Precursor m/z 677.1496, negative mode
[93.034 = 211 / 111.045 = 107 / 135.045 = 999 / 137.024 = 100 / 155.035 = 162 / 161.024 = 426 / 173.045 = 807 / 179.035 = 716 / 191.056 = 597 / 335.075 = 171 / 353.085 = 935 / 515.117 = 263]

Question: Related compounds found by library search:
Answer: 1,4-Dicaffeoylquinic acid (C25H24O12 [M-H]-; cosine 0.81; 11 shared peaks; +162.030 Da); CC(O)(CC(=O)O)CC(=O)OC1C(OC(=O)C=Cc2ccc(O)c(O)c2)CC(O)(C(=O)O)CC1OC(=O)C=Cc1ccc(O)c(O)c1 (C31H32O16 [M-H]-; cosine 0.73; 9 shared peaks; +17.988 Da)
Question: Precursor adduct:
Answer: [M-H]-
Question: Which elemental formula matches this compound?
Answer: C34H30O15
Question: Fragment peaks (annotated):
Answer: 191.056 C7H11O6-; 179.035 C9H7O4-; 173.045 C7H9O5-; 161.024 C9H5O3-; 135.045 C8H7O2-
Question: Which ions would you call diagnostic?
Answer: 191.056 = quinate, 179.035 = caffeate
Question: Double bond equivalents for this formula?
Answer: 20
Question: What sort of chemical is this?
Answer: Organic oxygen compounds > Organooxygen compounds > Alcohols and polyols
Question: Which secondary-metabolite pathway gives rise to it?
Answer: Shikimates and Phenylpropanoids / Phenylpropanoids (C6-C3)
Question: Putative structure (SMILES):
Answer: O=C(C=Cc1ccc(O)c(O)c1)OC1CC(O)(C(=O)O)CC(OC(=O)C=Cc2ccc(O)c(O)c2)C1OC(=O)C=Cc1ccc(O)c(O)c1
Question: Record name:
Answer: 3,4,5-tricaffeoylquinic acid
Question: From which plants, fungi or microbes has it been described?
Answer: Ipomoea batatas, Artemisia annua
Question: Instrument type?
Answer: Orbitrap ID-X
Question: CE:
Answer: stepped or merged NCE 20/30/60
